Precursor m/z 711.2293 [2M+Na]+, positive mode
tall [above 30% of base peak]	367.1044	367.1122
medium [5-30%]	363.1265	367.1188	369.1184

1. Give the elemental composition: C15H21FN2O4S
2. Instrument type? Bruker timsTOF Pro 2
3. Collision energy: 20 eV
4. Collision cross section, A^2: 251.8
